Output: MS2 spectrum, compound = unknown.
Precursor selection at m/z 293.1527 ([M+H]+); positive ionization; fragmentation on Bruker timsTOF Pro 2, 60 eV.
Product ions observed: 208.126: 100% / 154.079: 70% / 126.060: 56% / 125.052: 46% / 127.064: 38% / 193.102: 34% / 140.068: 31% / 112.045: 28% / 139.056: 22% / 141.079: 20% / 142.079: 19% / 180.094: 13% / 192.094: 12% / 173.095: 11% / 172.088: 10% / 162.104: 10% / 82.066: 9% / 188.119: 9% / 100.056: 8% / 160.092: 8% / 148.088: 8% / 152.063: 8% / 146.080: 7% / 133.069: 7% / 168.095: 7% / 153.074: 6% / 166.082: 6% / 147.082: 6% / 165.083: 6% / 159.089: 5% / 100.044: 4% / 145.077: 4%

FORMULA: C13H17FN6O
GROUPS: alcohol; aniline nitrogen; pyrrolidine; pyrimidine; aryl fluoride
SMILES: CCc1ncnc(N2CCC(O)(Cn3ccnn3)C2)c1F
